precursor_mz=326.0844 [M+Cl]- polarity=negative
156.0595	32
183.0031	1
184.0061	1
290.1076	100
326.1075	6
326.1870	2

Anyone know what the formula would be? C13H17N5OS. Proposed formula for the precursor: C13H17ClN5OS-. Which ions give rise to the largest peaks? 290.1076 C13H16N5OS-, 156.0595 C6H10N3S-. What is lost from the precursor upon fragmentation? ClH (hydrogen chloride) to 290.1076. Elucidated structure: CC(C)(C)c1nsc(NC(=O)NCc2cccnc2)n1. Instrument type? Orbitrap ID-X. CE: 20% (normalized).
